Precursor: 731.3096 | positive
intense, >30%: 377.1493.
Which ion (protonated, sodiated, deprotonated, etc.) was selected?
[2M+Na]+
neutral_monoisotopic_mass:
354.1604
Assigned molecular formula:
C18H19FN6O
Report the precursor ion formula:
C36H38F2N12NaO2+
Instrument:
Bruker timsTOF Pro 2
Energy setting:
20 eV
CCS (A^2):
249.1
